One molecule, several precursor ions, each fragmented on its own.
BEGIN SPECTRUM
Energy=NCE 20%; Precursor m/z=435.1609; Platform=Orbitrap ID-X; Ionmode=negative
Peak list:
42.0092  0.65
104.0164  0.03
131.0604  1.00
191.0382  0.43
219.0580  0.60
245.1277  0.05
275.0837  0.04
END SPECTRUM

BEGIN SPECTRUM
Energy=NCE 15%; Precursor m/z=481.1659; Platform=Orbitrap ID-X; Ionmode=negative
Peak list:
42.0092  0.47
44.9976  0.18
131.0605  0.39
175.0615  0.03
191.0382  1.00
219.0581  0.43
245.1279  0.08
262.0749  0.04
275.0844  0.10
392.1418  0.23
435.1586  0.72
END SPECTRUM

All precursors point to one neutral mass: 436.1682 from 435.1609 as [M-H]-, 436.1677 from 481.1659 as [M+HCOO]-.
Formula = C22H24N6O2S
Class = Azoles / Tetrazoles
Smiles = c1(-n2nnnc2SC(C)C(=O)NCCc2c[nH]c3cc(OC)ccc23)cccc(C)c1
